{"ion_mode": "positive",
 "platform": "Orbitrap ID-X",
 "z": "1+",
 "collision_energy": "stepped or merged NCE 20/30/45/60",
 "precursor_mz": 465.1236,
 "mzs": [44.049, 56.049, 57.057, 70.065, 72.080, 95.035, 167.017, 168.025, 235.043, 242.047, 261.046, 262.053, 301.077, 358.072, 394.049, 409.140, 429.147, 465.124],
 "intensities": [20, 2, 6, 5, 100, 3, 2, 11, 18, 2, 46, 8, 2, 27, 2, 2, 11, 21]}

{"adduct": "[M+H]+", "formula": "C18H18ClF5N6O", "smiles": "CNCCCOc1cc(F)c(-c2c(Cl)nc3ncnn3c2NC(C)C(F)(F)F)c(F)c1", "name": "Cevipabulin"}
